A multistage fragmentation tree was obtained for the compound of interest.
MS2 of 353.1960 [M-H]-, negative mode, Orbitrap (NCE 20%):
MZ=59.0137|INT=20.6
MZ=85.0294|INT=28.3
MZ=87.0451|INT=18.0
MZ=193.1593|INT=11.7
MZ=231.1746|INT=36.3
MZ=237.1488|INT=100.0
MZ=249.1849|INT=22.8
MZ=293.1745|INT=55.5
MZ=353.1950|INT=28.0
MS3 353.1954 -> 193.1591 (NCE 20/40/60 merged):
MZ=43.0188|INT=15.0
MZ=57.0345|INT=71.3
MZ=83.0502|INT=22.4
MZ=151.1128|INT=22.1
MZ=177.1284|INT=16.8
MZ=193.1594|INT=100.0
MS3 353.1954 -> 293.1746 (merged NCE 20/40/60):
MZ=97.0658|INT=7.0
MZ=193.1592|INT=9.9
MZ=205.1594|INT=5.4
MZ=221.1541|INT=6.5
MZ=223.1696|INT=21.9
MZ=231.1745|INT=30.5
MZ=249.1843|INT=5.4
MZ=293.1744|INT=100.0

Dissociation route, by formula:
C19H29O6- -(C6H8O5)-> C13H21O-
C19H29O6- -(C2H4O2)-> C17H25O4-
FORMULA	C19H30O6
SMILES	CC(=O)OC1C(O)C(C)(O)C(C=CC(=O)O)C2(C)CCCC(C)(C)C12
